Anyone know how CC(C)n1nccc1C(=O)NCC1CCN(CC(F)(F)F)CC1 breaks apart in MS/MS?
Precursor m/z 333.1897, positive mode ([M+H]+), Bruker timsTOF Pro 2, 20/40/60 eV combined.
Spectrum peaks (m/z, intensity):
95.0246 (91, C4H3N2O+), 112.0372 (2, C3H5F3N+), 126.0529 (3, C4H7F3N+), 137.0714 (33, C7H9N2O+), 180.1002 (60, C8H13F3N+), 291.1430 (23, C12H18F3N4O+), 333.1900 (100, C15H24F3N4O+)
